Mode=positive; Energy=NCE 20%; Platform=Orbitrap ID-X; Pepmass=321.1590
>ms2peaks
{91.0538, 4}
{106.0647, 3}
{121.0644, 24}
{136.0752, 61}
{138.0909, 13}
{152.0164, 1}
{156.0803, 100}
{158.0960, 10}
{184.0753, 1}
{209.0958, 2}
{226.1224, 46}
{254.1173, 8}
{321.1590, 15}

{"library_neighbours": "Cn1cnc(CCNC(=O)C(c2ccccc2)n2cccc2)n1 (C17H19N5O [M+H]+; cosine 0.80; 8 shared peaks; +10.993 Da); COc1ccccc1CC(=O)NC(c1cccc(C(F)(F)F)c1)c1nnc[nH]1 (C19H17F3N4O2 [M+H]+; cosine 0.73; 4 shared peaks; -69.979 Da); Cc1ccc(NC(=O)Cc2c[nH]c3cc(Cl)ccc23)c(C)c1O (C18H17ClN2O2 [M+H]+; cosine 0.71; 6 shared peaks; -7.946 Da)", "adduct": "[M+H]+", "neutral_mass": "320.1525", "formula": "C20H20N2O2", "smiles": "O=C(NCCc1ccc(O)cc1)C(c1ccccc1)n1cccc1", "name": "N-[2-(4-hydroxyphenyl)ethyl]-2-phenyl-2-(1H-pyrrol-1-yl)acetamide"}
